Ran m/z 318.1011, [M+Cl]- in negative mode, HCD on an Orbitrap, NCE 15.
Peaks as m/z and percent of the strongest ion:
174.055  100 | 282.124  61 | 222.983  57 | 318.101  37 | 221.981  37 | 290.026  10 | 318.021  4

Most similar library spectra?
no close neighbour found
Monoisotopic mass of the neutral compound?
283.1321
So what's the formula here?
C16H17N3O2
Annotate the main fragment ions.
282.124 C16H16N3O2-, 174.055 C10H8NO2-
Which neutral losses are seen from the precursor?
ClH (hydrogen chloride) to 282.124
Functional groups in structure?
alcohol, urea, benzene ring, pyridine
Connectivity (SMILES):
c1cncc(C)c1NC(=O)NC1c2ccccc2CC1O
